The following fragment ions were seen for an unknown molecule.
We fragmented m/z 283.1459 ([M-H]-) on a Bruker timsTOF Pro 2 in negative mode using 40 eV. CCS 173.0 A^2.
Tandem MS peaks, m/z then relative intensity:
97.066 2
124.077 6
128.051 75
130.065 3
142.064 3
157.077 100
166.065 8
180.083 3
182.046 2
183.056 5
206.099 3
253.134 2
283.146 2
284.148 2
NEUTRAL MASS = 284.1525
PRECURSOR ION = C17H19N2O2-
FRAGMENTS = 183.056 C11H7N2O-, 157.077 C10H9N2-, 142.064 C10H8N-, 128.051 C9H6N-, 124.077 C7H10NO-
FORMULA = C17H20N2O2
RDBE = 9
GROUPS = amide; benzene ring; pyridine
SMILES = CCC1OCCC1C(=O)NCc1cnc2ccccc2c1
